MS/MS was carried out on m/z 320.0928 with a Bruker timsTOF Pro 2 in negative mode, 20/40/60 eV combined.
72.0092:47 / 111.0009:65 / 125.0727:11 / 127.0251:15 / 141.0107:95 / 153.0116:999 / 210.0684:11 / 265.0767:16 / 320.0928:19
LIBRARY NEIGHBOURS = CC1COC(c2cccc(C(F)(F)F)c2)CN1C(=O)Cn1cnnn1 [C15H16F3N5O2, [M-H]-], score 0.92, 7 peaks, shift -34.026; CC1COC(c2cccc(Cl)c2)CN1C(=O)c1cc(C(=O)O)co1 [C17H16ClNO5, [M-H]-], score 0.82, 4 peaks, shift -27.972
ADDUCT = [M-H]-
FORMULA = C14H16ClN5O2
FRAGMENTS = 153.0116 C8H6ClO-; 141.0107 C7H6ClO-; 111.0009 C6H4Cl-
GROUPS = amide, benzene ring, morpholine, aryl chloride
SMILES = CC1COC(c2cccc(Cl)c2)CN1C(=O)Cn1cnnn1
